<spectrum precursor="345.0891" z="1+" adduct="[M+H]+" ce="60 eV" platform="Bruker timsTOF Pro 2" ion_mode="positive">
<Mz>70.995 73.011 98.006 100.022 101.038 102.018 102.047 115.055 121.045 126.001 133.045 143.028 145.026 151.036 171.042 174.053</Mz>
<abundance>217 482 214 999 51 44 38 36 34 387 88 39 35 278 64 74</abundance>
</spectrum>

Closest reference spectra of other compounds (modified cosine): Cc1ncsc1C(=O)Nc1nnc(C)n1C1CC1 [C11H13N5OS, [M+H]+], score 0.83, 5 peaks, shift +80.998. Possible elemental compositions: C10H18F6N2S2 (+0.8 ppm), C17H13FN2O5 (+2.8 ppm), C15H15F3N2O2S (+3.5 ppm), C10H16ClF3N6S (+5.9 ppm), C11H19Cl2F5N2 (-7.9 ppm); 106 CHNOPSFCl formulas within 10 ppm. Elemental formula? C15H15F3N2O2S. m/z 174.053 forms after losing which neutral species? C7H9NO2S. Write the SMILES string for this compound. COCC(NC(=O)c1scnc1C)c1cccc(C(F)(F)F)c1.
